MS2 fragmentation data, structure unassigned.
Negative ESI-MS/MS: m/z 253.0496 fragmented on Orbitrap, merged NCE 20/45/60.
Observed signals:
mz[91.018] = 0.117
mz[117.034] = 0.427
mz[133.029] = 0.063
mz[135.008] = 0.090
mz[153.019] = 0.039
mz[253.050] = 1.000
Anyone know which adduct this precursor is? [M-H]-
Calculate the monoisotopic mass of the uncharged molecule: 254.0579
Precursor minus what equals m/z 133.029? C7H4O2
Elemental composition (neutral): C15H10O4
What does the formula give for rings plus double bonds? 11
NP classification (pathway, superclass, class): Shikimates and Phenylpropanoids > Flavonoids
Functional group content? phenol, benzene ring
So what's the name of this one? 7,4'-Dihydroxyflavone
Best-matching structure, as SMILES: O=c1cc(-c2ccc(O)cc2)oc2cc(O)ccc12
